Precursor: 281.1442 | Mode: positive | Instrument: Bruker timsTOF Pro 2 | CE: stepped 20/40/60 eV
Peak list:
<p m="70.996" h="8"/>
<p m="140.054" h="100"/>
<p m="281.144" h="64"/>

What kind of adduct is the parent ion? [M+H]+. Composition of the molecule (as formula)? C13H20N4OS. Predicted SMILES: CC(C)Cc1nnc(NCc2csc(C(C)C)n2)o1. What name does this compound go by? 5-(2-methylpropyl)-N-{[2-(propan-2-yl)-1,3-thiazol-4-yl]methyl}-1,3,4-oxadiazol-2-amine.
